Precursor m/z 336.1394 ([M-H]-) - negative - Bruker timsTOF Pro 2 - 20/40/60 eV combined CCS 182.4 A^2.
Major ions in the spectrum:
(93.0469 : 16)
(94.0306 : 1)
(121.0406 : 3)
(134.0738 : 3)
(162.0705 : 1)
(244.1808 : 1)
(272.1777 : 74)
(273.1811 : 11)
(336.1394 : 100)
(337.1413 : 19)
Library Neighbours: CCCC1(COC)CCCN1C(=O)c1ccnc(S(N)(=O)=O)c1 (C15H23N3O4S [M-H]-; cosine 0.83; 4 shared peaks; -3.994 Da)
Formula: C16H23N3O3S
Fragments: 93.0469 C5H5N2-
Smiles: NS(=O)(=O)c1cc(C(=O)N2CCC(CC3CCCC3)C2)ccn1
